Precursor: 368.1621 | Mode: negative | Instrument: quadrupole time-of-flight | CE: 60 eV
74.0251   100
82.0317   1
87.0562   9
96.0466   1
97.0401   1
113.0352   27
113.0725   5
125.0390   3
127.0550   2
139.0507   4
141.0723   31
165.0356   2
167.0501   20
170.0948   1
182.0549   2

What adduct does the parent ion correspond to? [M-H]-
Neutral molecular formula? C20H23N3O4
Fragment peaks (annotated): 167.0501 C12H7O-, 141.0723 C11H9-, 113.0725 C5H9N2O-, 113.0352 C4H5N2O2-, 87.0562 C3H7N2O-
Substructures: amide, benzene ring, morpholine
Assigned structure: CNC(=O)C1COCCN1C(=O)CNC(=O)Cc1cccc2ccccc12
Which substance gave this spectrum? N-methyl-4-{2-[2-(naphthalen-1-yl)acetamido]acetyl}morpholine-3-carboxamide
